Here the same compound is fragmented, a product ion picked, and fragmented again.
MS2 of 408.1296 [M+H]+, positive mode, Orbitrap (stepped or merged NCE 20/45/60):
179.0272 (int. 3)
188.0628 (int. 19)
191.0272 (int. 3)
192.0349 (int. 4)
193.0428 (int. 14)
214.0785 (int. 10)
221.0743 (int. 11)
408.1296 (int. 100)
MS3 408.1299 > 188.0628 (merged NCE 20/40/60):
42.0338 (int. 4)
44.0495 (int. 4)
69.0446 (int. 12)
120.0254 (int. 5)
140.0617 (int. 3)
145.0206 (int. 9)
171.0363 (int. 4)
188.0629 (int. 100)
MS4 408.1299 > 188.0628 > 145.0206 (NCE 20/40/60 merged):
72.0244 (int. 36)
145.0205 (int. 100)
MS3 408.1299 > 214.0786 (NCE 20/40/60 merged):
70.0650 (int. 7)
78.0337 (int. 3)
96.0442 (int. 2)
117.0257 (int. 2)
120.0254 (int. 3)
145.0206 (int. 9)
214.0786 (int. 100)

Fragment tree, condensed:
C18H20F2N5O2S+ -(C11H12N2OS)-> C7H8F2N3O+ -(C2H5N)-> C5H3F2N2O+
C18H20F2N5O2S+ -(C9H10N2OS)-> C9H10F2N3O+
- So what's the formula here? C18H19F2N5O2S
- Enter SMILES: CCOc1cccc2sc(N3CCN(c4nc(C(F)F)cc(=O)[nH]4)CC3)nc12
